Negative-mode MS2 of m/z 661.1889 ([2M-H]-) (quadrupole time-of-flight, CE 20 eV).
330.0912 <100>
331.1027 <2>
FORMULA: C18H18ClNO3
